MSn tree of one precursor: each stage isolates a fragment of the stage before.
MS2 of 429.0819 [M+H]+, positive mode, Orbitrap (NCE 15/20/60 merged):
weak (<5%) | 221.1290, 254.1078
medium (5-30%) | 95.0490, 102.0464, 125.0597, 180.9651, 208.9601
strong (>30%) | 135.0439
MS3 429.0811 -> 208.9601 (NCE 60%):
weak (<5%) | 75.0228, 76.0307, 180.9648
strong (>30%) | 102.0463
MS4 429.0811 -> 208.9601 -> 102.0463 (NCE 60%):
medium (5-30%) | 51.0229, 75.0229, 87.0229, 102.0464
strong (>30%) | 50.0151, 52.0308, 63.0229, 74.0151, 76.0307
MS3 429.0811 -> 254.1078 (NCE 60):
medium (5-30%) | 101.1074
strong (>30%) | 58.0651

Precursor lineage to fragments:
C21H22BrN2O3+ -(C12H16N2O2)-> C9H6BrO+ -(CBrO)-> C8H6+
formula: C21H21BrN2O3
smiles: COc1ccc(C(=O)N2CCN(C(=O)C=Cc3ccc(Br)cc3)CC2)cc1
